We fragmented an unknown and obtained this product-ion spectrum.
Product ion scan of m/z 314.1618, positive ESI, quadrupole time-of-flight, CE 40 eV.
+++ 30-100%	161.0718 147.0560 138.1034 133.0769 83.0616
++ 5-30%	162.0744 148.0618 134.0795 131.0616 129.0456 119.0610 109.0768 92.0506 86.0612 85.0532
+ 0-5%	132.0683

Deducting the [M+H]+ adduct from the precursor gives 314.1618 - 1.0073 = 313.1545 Da.
Formula: C16H19N5O2, +2.1 ppm, RDBE 10 (one of 28 candidates at 10 ppm).
Fragment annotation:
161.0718 C9H9N2O+, loss of C7H11N3O
147.0560 C8H7N2O+, loss of C8H13N3O
138.1034 C7H12N3+, loss of C9H8N2O2
133.0769 C8H9N2+, loss of C8H11N3O2
129.0456 C8H5N2+, loss of C8H15N3O2
119.0610 C7H7N2+, loss of C9H13N3O2
109.0768 C6H9N2+, loss of C10H11N3O2
86.0612 C4H8NO+, loss of C12H12N4O
83.0616 C4H7N2+, loss of C12H13N3O2
Fragment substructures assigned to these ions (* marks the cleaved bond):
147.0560 *N1CC(=O)Nc2ccccc21
138.1034 *CNCCn1cc(C)cn1
109.0768 *CCn1cc(C)cn1
86.0612 *CCNCC(*)=O
Conclusion: 4-(2-{[2-(4-methyl-1H-pyrazol-1-yl)ethyl]amino}acetyl)-1,2,3,4-tetrahydroquinoxalin-2-one, C16H19N5O2, Cc1cnn(CCNCC(=O)N2CC(=O)Nc3ccccc32)c1.
